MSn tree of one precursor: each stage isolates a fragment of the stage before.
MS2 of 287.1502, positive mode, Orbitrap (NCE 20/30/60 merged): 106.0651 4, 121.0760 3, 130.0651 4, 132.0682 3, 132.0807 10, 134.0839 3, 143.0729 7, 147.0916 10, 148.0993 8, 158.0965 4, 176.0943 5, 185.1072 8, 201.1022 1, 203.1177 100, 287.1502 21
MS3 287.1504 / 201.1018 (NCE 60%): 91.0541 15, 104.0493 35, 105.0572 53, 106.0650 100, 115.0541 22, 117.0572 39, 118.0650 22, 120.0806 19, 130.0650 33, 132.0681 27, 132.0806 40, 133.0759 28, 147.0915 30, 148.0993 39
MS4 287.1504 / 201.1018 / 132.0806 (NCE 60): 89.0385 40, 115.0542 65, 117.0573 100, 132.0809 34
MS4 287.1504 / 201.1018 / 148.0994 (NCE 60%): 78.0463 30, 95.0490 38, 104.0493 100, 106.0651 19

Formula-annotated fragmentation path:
C15H19N4O2+, minus C3H6N2O gives C12H13N2O+, minus C3H3NO gives C9H10N+
C15H19N4O2+, minus C3H6N2O gives C12H13N2O+, minus C3HO gives C9H12N2+
What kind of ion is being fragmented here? [M+H]+
Determine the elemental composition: C15H18N4O2
Structure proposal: Cc1noc(C(C)Nc2ccc3c(c2)CCCC(=O)N3)n1
